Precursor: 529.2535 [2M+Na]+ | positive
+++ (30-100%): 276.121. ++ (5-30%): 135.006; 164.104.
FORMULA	C13H19NO4
FRAGMENTS	276.121 C13H19NNaO4+, 164.104 C8H15NNaO+, 135.006 C5H4NaO3+
SMILES	O=C(O)C1CC1C(=O)N(CC1CCOC1)C1CC1
INSTRUMENT	Bruker timsTOF Pro 2
COLLISION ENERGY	40 eV
CCS	213.7
